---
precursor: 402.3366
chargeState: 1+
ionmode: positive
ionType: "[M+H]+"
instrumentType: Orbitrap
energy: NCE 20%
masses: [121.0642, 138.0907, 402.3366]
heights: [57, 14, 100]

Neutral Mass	401.3294
Formula	C26H43NO2
Smiles	CCCCCCCCC=CCCCCCCCC(=O)NCc1cccc(OC)c1
Name	(9Z)-N-[(3-Methoxyphenyl)methyl]-9-octadecenamide
Reported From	Lepidium meyenii
